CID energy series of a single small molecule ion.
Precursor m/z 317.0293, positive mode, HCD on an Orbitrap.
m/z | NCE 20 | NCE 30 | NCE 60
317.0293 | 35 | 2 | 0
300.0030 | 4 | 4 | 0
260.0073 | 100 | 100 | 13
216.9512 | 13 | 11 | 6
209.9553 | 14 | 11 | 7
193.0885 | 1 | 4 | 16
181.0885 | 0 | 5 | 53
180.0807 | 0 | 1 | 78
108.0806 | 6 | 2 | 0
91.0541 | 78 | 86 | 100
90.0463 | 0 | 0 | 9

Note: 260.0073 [C13H11BrN+] is the top peak at low CE, replaced by 91.0541 [C7H7+] once the energy is high.
Q: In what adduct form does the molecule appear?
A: [M+H]+
Q: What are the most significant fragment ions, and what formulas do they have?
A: 260.0073 C13H11BrN+; 209.9553 C8H5BrNO+; 193.0885 C14H11N+; 181.0885 C13H11N+; 180.0807 C13H10N+; 91.0541 C7H7+
Q: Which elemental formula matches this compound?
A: C15H13BrN2O
Q: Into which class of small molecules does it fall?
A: Carboxylic acids and derivatives / Amino acids, peptides, and analogues
Q: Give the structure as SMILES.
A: O=C1CNC(c2ccccc2)c2cc(Br)ccc2N1
